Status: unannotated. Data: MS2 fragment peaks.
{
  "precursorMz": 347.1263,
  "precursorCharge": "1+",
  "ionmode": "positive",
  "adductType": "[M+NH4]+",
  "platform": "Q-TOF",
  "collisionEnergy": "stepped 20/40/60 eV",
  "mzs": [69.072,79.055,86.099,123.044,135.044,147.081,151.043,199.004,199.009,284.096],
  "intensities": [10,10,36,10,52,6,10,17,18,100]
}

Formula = C14H19NO6S
Smiles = CCC(C)C(NS(=O)(=O)c1cc2c(cc1C)OCO2)C(=O)O
